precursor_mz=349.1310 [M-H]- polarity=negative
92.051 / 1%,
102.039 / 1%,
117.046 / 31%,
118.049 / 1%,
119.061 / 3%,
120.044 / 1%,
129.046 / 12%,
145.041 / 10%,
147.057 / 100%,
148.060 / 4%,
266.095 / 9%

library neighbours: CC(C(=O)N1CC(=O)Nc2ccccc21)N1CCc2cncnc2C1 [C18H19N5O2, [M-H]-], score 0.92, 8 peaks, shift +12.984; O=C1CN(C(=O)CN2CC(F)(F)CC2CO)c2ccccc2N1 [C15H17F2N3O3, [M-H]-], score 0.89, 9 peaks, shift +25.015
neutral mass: 350.1379
formula: C19H18N4O3
precursor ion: C19H17N4O3-
fragments: 266.095 C15H12N3O2-, 147.057 C8H7N2O-, 145.041 C8H5N2O-, 129.046 C8H5N2-, 117.046 C7H5N2-
smiles: O=C1CN(C(=O)c2ccc(NC(=O)NC3CC3)cc2)c2ccccc2N1
name: 3-cyclopropyl-1-[4-(3-oxo-1,2,3,4-tetrahydroquinoxaline-1-carbonyl)phenyl]urea
instrument: Bruker timsTOF Pro 2
collision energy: 40 eV
ccs: 191.5
